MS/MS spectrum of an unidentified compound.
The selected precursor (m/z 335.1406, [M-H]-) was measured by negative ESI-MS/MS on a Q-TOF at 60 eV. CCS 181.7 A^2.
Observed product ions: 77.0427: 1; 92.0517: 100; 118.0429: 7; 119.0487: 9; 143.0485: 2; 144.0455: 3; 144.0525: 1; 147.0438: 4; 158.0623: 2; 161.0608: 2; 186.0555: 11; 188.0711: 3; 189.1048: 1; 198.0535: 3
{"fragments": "186.0555 C11H8NO2-, 147.0438 C9H7O2-, 119.0487 C8H7O-, 118.0429 C8H6O-, 92.0517 C6H6N-", "formula": "C20H20N2O3", "rdbe": "12", "smiles": "C(=O)(Nc1ccccc1)C1CCCN1C(=O)c1ccc2c(c1)CCO2"}
